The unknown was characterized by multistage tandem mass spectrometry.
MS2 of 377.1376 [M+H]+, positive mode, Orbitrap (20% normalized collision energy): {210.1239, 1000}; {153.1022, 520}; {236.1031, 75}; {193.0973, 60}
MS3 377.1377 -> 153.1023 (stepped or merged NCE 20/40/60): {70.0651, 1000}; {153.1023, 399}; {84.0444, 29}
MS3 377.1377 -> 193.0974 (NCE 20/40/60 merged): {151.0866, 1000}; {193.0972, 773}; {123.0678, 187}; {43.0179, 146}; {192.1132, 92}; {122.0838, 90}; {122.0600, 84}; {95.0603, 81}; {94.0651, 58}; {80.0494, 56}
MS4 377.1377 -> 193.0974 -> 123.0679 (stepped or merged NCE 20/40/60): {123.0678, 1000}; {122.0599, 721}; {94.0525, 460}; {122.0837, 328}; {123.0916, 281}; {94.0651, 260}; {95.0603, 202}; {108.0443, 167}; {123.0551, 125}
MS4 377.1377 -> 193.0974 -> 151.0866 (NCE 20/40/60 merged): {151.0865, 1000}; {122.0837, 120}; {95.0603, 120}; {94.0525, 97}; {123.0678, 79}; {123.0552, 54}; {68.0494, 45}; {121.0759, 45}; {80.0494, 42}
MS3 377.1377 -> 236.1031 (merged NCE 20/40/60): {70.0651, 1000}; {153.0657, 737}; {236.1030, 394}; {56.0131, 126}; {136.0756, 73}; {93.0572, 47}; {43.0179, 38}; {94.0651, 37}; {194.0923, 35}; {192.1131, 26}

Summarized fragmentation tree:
C18H22ClN4O3+ -(C10H9ClN2O2)-> C8H13N2O+
C18H22ClN4O3+ -(C8H9ClN2O)-> C10H13N2O2+ -(C3H4NO)-> C7H9NO+
C18H22ClN4O3+ -(C8H9ClN2O)-> C10H13N2O2+ -(C2H2O)-> C8H11N2O+
C18H22ClN4O3+ -(C7H8ClN)-> C11H14N3O3+
FORMULA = C18H21ClN4O3
SMILES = Cc1cc(C2CCCN2C(=O)CNC(=O)NCc2ccc(Cl)cc2)no1
